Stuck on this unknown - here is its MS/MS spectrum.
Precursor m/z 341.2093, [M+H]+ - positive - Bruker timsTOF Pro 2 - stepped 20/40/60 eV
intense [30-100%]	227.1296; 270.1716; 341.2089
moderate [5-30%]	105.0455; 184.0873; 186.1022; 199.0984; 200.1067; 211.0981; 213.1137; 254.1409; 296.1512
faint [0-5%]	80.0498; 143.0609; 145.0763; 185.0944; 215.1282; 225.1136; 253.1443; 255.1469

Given [M+H]+, one obtains M = 341.2093 - 1.0073 = 340.2020 Da.
We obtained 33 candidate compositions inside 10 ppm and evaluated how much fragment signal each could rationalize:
C18H24N6O +2.5 ppm, 81%
C14H29FN2O6 +3.1 ppm, 74%
C10H28N8O3S +4.5 ppm, 64%
C13H24F4N6 +6.4 ppm, 40%
C11H29N6O4P +9.5 ppm, 10%
Consensus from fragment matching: C18H24N6O (+2.5 ppm error, RDBE 10).
Working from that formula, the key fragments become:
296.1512 C16H18N5O+, loss of dimethylamine or ethylamine (C2H7N)
270.1716 C15H20N5+, loss of C3H5NO
227.1296 C13H15N4+, loss of C5H10N2O
213.1137 C12H13N4+, loss of C6H12N2O
199.0984 C11H11N4+, loss of C7H14N2O
186.1022 C11H12N3+, loss of C7H13N3O
105.0455 C6H5N2+, loss of C12H20N4O
Suggested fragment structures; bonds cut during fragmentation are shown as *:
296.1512 *C(=O)N1CCN(c2nc(-c3ccncc3)nc(C)c2C)CC1
270.1716 *N1CCN(c2nc(-c3ccncc3)nc(C)c2C)CC1
199.0984 *N(*)c1nc(-c2ccncc2)nc(C)c1C
186.1022 *c1nc(-c2ccncc2)nc(C)c1C
Final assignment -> 4-[5,6-dimethyl-2-(pyridin-4-yl)pyrimidin-4-yl]-N-ethylpiperazine-1-carboxamide, C18H24N6O, CCNC(=O)N1CCN(c2nc(-c3ccncc3)nc(C)c2C)CC1
